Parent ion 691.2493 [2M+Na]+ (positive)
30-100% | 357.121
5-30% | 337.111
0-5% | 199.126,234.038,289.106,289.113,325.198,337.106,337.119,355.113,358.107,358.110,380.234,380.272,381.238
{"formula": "C15H18F4N2O2", "groups": "amide, tertiary amine, benzene ring, piperazine", "smiles": "O=C(Cc1cccc(OC(F)F)c1)N1CCN(CC(F)F)CC1", "instrument": "Bruker timsTOF Pro 2", "collision_energy": "20/40/60 eV combined", "ccs": "251.2"}
